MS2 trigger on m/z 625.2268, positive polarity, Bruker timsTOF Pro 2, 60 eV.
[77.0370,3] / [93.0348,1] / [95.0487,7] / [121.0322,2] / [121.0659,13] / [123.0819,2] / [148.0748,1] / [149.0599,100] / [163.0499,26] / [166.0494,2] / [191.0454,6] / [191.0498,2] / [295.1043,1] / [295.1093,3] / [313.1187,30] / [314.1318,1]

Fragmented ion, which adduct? [2M+H]+
Identify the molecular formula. C17H16N2O4
Determine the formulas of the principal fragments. 313.1187 C17H17N2O4+, 191.0454 C9H7N2O3+, 163.0499 C8H7N2O2+, 149.0599 C9H9O2+, 121.0659 C8H9O+, 95.0487 C6H7O+, 77.0370 C6H5+
Give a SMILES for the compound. CCOc1cccc(C(=O)Nc2ccc3c(c2)oc(=O)n3C)c1
Assigned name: 3-ethoxy-N-(3-methyl-2-oxo-2,3-dihydro-1,3-benzoxazol-6-yl)benzamide
